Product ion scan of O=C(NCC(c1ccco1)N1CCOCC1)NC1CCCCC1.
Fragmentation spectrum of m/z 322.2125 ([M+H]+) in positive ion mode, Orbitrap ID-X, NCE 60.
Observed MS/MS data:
strong (>30%): 67.0539 [C5H7+] 82.0648 [C5H8N+] 110.0597 [C6H8NO+]
medium (5-30%): 44.0130 [CH2NO+] 55.0540 [C4H7+] 65.0383 [C5H5+] 80.0491 [C5H6N+] 83.0488 [C5H7O+] 83.0852 [C6H11+]
weak (<5%): 68.0491 [C4H6N+] 92.0491 [C6H6N+]
